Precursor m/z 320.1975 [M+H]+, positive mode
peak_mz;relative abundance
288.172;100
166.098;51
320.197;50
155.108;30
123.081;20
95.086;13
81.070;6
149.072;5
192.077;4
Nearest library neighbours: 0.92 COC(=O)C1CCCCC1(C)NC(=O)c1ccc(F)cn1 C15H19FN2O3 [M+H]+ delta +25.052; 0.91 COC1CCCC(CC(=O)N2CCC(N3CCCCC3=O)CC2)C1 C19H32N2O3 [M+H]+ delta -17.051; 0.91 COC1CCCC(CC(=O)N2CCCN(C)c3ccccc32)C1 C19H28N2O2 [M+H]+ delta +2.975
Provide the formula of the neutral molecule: C17H25N3O3
Please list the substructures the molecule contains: amide; methoxy; pyrrolidine
What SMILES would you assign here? COC1CCCC(CC(=O)N2CCCC2c2ccc(O)nn2)C1
MS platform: Bruker timsTOF Pro 2
Collision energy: 20 eV
CCS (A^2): 178.0
